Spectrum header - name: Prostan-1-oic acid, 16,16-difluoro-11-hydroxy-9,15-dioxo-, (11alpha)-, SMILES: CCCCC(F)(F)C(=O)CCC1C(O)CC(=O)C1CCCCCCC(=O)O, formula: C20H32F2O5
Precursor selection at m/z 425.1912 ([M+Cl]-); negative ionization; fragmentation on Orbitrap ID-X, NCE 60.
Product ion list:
peak_mz = { 83.049,109.065,113.096,129.071,161.096,163.112,202.099,209.117 };
h = { 18,30,25,16,18,21,23,100 };
ion = ["C5H7O-","C7H9O-","C7H13O-","","C11H13O-","C11H15O-","C13H14O2-","C12H17O3-"]
